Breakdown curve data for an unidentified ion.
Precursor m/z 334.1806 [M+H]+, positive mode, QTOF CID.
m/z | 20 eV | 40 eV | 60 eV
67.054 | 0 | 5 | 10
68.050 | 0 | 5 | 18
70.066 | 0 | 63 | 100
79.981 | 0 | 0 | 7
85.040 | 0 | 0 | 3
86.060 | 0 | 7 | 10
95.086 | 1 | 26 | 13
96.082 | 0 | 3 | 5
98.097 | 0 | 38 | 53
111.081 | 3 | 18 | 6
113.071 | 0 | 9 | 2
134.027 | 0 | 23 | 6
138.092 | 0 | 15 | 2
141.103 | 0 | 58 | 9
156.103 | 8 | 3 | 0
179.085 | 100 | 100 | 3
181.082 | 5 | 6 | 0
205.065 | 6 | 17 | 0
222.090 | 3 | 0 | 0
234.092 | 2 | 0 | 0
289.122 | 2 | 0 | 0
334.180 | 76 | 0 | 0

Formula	C14H27N3O4S
Smiles	CCNS(=O)(=O)C1CCN(C(=O)NCCC2CCCCO2)C1
